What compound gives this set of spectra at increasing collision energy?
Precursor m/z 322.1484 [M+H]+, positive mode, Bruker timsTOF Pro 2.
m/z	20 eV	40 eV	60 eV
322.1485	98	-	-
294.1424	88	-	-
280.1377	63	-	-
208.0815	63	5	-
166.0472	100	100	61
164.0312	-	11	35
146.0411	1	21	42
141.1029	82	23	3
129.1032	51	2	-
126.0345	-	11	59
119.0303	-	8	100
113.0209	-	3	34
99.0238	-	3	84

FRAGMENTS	280.1377 C13H16F2N5+, 141.1029 C7H13N2O+, 129.1032 C6H13N2O+, 113.0209 C6H3F2+
FORMULA	C15H17F2N5O
SMILES	CC(=O)N1CCN(Cc2cn(-c3ccc(F)c(F)c3)nn2)CC1
